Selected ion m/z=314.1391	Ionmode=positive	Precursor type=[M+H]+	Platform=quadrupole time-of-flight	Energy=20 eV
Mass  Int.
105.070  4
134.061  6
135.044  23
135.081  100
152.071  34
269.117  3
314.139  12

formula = C18H19NO4
fragments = 152.071 C8H10NO2+; 135.081 C9H11O+; 135.044 C8H7O2+; 134.061 C8H8NO+; 105.070 C8H9+
smiles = c1cc(CNC(=O)Cc2cc(C)ccc2OC)ccc1C(=O)O
